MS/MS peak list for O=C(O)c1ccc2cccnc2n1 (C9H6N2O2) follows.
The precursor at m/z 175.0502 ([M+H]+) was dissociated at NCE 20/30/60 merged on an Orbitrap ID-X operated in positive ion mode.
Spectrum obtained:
#mz	intensity
92.049	15
102.033	9
120.044	19
129.044	37
147.055	100
175.050	39
